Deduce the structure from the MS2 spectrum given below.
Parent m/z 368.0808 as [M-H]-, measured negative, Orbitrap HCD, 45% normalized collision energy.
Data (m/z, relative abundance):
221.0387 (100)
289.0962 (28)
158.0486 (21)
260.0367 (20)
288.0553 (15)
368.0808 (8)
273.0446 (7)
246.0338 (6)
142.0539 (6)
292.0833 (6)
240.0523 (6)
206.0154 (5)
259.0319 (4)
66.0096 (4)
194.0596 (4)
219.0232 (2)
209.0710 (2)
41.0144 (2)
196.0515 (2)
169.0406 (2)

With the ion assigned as [M-H]-, the free molecule has mass 368.0808 + 1.0073 = 369.0881.
We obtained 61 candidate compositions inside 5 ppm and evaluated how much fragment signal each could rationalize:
C11H16N9O2PS -1.2 ppm, 98%
C17H12FN5O4 +2.0 ppm, 98%
C14H17Cl2N7O +2.5 ppm, 98%
C17H15N5O3S -4.0 ppm, 100%
Highest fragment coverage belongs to C17H15N5O3S, which deviates by -4.0 ppm and has RDBE 13.
The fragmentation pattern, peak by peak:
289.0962 C16H11N5O-, loss of CH3O2S
288.0553 C12H10N5O2S-, loss of C5H4O
273.0446 C12H9N4O2S-, loss of C5H5NO
Q: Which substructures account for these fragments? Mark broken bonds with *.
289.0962 *c1ccc(-c2cnc(NCc3ccco3)n3cnnc23)cc1
288.0553 *Nc1ncc(-c2ccc(S(C)(=O)=O)cc2)c2nncn12
273.0446 *c1ncc(-c2ccc(S(C)(=O)=O)cc2)c2nncn12
Which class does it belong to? Organoheterocyclic compounds / Triazolopyrimidines
In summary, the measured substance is c1(CNc2ncc(-c3ccc(S(C)(=O)=O)cc3)c3nncn23)ccco1, of composition C17H15N5O3S.
